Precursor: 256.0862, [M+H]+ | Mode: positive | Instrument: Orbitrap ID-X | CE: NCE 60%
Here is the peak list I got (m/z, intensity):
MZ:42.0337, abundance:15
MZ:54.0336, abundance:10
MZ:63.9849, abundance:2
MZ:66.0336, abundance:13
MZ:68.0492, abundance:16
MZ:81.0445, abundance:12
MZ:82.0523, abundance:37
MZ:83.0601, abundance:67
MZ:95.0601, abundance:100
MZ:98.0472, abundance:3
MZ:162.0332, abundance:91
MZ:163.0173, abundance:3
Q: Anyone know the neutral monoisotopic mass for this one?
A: 255.0790
Q: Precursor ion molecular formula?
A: C9H14N5O2S+
Q: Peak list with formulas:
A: 162.0332 C4H8N3O2S+; 95.0601 C5H7N2+; 83.0601 C4H7N2+
Q: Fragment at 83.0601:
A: C4H7N2+
Q: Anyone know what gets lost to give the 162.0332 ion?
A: C5H6N2
Q: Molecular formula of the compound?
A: C9H13N5O2S
Q: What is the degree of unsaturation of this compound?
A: 6
Q: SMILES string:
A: Cc1[nH]ncc1CNS(=O)(=O)c1cn(C)cn1
